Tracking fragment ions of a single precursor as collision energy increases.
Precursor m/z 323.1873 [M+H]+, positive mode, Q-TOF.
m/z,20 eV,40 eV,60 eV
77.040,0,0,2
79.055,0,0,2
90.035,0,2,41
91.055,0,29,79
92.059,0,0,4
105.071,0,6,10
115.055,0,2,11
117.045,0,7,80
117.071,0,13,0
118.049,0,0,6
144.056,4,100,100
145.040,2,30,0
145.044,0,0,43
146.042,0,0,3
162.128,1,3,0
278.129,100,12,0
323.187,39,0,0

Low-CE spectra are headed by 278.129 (C17H16N3O+); high-CE spectra are headed by 144.056 (C8H6N3+).
1. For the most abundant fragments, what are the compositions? 278.129 C17H16N3O+; 145.040 C8H5N2O+; 144.056 C8H6N3+; 117.071 C9H9+; 117.045 C7H5N2+; 115.055 C9H7+; 91.055 C7H7+
2. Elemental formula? C19H22N4O
3. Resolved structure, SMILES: CN(C)CC(Cc1ccccc1)NC(=O)c1cccc2cn[nH]c12
4. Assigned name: N-[1-(dimethylamino)-3-phenylpropan-2-yl]-1H-indazole-7-carboxamide
